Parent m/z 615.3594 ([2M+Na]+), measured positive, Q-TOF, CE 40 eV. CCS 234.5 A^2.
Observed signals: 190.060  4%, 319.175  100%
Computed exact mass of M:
296.1848
What's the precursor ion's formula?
C28H48N8NaO6+
Give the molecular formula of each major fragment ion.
319.175 C14H24N4NaO3+; 190.060 C9H8N3O2+
Peak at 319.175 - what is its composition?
C14H24N4NaO3+
Which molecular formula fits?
C14H24N4O3
What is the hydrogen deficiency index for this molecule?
5
Annotated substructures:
alcohol, methoxy, urea, pyrazole
Putative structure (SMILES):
COCCn1ccc(NC(=O)N2CCCC(C)(O)CC2)n1
